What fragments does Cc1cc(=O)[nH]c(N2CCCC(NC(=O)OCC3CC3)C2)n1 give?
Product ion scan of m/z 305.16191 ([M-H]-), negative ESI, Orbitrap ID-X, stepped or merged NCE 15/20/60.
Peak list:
mz:41.99807 int:28 "CNO-", mz:107.06104 int:2 "C6H7N2-", mz:162.06661 int:2 "C8H8N3O-", mz:190.09830 int:8 "C10H12N3O-", mz:233.10449 int:100 "C11H13N4O2-", mz:305.16272 int:3.
